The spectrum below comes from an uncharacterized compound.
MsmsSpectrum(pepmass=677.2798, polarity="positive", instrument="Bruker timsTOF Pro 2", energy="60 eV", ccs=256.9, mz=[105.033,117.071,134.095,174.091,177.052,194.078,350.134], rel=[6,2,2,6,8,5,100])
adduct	[2M+Na]+
formula	C15H17N7O2
rdbe	11
smiles	C(c1ccccc1)C(CO)NC(=O)c1nc(C)n(-c2nnc[nH]2)n1
